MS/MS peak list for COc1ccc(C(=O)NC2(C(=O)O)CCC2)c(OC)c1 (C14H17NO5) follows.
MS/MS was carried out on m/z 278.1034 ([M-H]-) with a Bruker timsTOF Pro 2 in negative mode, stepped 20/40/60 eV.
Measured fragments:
**low abundance (0-5%)** 234.1136 [C13H16NO3-]
**less abundant (5-30%)** 107.0503 [C7H7O-] 159.0326 [C9H5NO2-] 174.0566 [C10H8NO2-] 176.0346 [C9H6NO3-] 206.0821 [C11H12NO3-] 250.0719 [C12H12NO5-]
**abundant (30-100%)** 278.1033 [C14H16NO5-]
